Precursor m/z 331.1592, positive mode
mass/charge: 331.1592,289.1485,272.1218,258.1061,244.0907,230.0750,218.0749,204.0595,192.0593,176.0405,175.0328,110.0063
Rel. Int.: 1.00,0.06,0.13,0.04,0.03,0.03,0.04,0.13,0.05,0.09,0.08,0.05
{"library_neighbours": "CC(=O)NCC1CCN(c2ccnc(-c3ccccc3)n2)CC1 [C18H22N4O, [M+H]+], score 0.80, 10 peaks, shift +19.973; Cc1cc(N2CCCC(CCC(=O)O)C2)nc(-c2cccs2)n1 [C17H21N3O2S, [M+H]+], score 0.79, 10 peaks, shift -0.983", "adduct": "[M+H]+", "formula": "C17H22N4OS", "fragments": "289.1485 C15H21N4S+; 272.1218 C15H18N3S+; 204.0595 C10H10N3S+; 176.0405 C9H8N2S+; 175.0328 C9H7N2S+", "neutral_losses": "C2H2O (ketene) to 289.1485", "smiles": "CC(=O)NCC1CCN(c2cc(C)nc(-c3cccs3)n2)CC1", "instrument": "Bruker timsTOF Pro 2", "collision_energy": "stepped 20/40/60 eV", "ccs": "182.8"}
